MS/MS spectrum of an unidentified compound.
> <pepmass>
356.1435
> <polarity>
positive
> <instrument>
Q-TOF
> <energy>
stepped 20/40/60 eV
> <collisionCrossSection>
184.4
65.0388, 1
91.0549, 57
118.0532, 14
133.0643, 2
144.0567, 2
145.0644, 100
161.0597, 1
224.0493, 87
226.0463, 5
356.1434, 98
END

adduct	[M+H]+
formula	C19H21N3O2S
smiles	CCC(Cc1ccccc1)Nc1ncnc2ccc(S(C)(=O)=O)cc12
